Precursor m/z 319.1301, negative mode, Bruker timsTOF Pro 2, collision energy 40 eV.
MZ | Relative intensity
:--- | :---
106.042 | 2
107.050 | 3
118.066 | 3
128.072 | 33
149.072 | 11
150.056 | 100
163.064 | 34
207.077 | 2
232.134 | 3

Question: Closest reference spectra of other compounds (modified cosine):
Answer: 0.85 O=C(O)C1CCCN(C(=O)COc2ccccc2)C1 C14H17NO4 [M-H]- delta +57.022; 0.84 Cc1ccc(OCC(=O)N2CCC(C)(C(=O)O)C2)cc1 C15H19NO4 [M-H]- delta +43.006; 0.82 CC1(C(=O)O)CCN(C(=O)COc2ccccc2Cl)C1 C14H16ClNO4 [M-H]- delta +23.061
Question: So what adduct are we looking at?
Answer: [M-H]-
Question: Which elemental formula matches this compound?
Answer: C16H20N2O5
Question: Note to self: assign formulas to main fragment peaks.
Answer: 163.064 C9H9NO2-, 150.056 C8H8NO2-, 128.072 C6H10NO2-
Question: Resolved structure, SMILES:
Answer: CC1(C(=O)O)CCN(C(=O)COc2ccc(CC(N)=O)cc2)C1
